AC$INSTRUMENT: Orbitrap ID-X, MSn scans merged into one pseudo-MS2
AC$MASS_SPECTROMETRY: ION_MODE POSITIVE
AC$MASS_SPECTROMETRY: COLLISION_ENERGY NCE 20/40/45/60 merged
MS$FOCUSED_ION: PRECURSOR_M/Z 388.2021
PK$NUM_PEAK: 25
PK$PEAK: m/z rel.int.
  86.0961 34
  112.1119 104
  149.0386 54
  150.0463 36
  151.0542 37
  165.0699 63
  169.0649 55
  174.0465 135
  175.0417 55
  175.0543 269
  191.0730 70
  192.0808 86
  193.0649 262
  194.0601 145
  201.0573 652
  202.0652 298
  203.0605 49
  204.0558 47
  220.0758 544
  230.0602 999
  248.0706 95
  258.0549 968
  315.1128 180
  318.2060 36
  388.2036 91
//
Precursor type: [M+H]+
Neutral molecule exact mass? 387.1947
Elemental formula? C24H25N3O2
SMILES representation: CCN(CC)CCCNC(=O)c1cnc2c3c(cccc13)-c1ccccc1C2=O
